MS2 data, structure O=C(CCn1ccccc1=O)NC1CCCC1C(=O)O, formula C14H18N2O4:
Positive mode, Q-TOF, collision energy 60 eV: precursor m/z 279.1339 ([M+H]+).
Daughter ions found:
strong (>30%): 96.0455 [C5H6NO+] 95.0496 [C6H7O+]
medium (5-30%): 78.0342 [C5H4N+]
weak (<5%): 112.0757 [C6H10NO+] 84.0807 [C5H10N+] 67.0543 [C5H7+]
